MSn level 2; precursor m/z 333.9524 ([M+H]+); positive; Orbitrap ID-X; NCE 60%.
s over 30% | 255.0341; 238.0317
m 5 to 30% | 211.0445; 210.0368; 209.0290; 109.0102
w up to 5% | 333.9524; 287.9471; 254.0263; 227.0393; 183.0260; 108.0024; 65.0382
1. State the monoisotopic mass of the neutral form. 332.9459
2. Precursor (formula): C14H9BrNO2S+
3. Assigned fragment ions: 255.0341 C14H9NO2S+, 238.0317 C14H8NOS+, 211.0445 C13H9NS+, 210.0368 C13H8NS+, 209.0290 C13H7NS+
4. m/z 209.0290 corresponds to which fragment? C13H7NS+
5. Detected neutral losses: Br (a bromine radical) to 255.0341
6. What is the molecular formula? C14H8BrNO2S
7. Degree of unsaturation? 11
8. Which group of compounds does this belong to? Benzothiazoles
9. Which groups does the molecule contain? carboxylic acid, benzene ring, thiazole, aryl bromide
10. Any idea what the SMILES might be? OC(=O)c1ccc2nc(-c3ccccc3Br)sc2c1
11. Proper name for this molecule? 2-(2-bromophenyl)-1,3-benzothiazole-6-carboxylic acid
